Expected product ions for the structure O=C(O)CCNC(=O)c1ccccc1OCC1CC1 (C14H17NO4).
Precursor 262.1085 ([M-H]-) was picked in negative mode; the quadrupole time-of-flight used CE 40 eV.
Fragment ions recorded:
S (over 30%) at m/z 93.036 [C6H5O-], 118.030 [C7H4NO-], 136.041 [C7H6NO2-].
M (5 to 30%) at m/z 92.049 [C6H6N-].
